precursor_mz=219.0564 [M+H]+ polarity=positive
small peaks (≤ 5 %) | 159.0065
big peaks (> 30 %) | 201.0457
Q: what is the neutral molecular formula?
C11H7FN2O2
What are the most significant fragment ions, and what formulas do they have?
201.0457 C11H6FN2O+
What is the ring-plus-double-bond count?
9
What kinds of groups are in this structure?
carboxylic acid, benzene ring, pyrimidine, aryl fluoride
Identify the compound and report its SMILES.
O=C(O)c1c(F)cccc1-c1ncccn1
MS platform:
Orbitrap ID-X
Collision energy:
NCE 20
